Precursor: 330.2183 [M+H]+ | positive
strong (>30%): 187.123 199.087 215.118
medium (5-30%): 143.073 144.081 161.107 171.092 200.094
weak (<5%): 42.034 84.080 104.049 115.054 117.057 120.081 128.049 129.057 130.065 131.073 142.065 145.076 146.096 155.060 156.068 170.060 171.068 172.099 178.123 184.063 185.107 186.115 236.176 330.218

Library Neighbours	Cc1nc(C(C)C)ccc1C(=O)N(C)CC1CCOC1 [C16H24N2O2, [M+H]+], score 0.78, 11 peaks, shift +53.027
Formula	C19H27N3O2
Precursor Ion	C19H28N3O2+
Smiles	Cc1[nH]c2ccc(N(C)C)cc2c(=O)c1CN1CC(C)OC(C)C1
Instrument	Orbitrap ID-X, MSn scans merged into one pseudo-MS2
Collision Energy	stepped or merged NCE 15/20/30/40/60
